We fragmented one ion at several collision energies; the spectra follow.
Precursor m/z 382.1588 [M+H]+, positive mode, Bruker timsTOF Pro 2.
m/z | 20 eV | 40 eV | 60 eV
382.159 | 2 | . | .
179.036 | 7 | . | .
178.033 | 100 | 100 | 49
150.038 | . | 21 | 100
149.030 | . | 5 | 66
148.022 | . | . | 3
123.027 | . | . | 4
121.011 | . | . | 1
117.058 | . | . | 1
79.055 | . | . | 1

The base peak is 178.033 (C9H8NOS+) when the collision energy is low and 150.038 (C8H8NS+) when it is high.
fragments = 178.033 C9H8NOS+, 150.038 C8H8NS+, 149.030 C8H7NS+
formula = C21H23N3O2S
smiles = Cn1c(=O)sc2cc(CN3CCN(C(=O)Cc4ccccc4)CC3)ccc21
